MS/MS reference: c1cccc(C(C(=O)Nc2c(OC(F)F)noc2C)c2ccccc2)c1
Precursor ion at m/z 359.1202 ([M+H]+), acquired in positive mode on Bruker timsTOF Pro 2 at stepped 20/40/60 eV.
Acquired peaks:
M/Z: 167.086 152.062 165.070 339.115 253.079 359.121 116.050 143.061 261.068 281.074 109.045 151.055
intensity: 100 24 23 23 11 8 7 4 4 4 3 2
